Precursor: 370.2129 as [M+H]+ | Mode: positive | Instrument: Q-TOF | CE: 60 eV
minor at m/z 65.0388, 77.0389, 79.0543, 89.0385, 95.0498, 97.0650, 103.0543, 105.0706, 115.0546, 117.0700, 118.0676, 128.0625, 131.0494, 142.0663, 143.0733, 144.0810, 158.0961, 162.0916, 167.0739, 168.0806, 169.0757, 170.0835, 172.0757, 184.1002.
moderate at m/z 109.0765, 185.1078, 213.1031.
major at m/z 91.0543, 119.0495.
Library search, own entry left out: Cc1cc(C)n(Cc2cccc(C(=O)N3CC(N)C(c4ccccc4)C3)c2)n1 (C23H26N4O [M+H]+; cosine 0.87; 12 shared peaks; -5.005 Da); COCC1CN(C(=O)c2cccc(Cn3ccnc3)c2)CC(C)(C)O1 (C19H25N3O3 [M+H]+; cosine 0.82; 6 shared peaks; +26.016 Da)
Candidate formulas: C21H27N3O3 (+1.0 ppm), C15H28N7O2P (+3.8 ppm), C15H32ClN3O5 (+7.0 ppm); 46 CHNOPSFCl formulas within 10 ppm
MolecularFormula: C21H27N3O3
Report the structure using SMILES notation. Cc1cc(C)n(Cc2cccc(C(=O)N3CCOC4(CCCOC4)C3)c2)n1
Name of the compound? 4-{3-[(3,5-dimethyl-1H-pyrazol-1-yl)methyl]benzoyl}-1,8-dioxa-4-azaspiro[5.5]undecane
